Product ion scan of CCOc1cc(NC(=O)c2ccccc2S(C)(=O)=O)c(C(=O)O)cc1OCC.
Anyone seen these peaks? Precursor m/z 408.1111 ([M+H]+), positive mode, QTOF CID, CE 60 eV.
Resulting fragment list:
m/z 76.0307 / 0.03 (C6H4+); 80.0258 / 0.07; 81.0337 / 0.10; 91.0542 / 0.06; 92.0259 / 0.06; 97.0106 / 0.03 (C5H5S+); 104.0256 / 0.12 (C7H4O+); 105.0330 / 0.04 (C7H5O+); 109.0112 / 0.03 (C6H5S+); 109.0286 / 0.09; 110.0362 / 0.04; 120.0208 / 0.07; 121.0282 / 0.06; 124.0394 / 0.07; 151.9931 / 0.15 (C7H4O2S+); 152.0342 / 0.08; 180.0662 / 0.04 (C9H10NO3+); 183.0116 / 1.00 (C8H7O3S+); 185.0086 / 0.06; 211.0631 / 0.03.
CCS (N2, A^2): 197.1
